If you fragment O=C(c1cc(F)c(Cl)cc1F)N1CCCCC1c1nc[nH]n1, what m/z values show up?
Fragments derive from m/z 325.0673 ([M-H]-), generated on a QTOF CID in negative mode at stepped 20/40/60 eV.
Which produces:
151.991 67
250.004 3
263.014 3
277.068 2
278.054 4
279.055 100
305.062 32
